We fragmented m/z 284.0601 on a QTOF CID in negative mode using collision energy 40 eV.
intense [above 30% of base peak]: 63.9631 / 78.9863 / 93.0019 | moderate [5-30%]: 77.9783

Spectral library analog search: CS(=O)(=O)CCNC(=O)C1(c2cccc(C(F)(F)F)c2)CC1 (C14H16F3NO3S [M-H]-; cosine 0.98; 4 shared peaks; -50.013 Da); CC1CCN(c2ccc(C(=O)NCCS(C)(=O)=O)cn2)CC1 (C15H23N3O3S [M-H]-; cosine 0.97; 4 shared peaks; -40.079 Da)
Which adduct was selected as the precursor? [M-H]-
Exact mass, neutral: 285.0671
Candidate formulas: C12H15NO5S (+1.0 ppm), C13H11N5OS (-3.7 ppm), C13H17ClNO2P (-4.1 ppm), C12H12FNO6 (+8.8 ppm), C10H9F6N3 (-9.4 ppm); 36 CHNOPSFCl formulas within 10 ppm
Q: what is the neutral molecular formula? C12H15NO5S
Calculated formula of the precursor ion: C12H14NO5S-
Fragment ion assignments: 93.0019 C2H5O2S-, 78.9863 CH3O2S-, 77.9783 CH2O2S-, 63.9631 O2S-
Structure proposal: COC(=O)c1ccc(C(=O)NCCS(C)(=O)=O)cc1
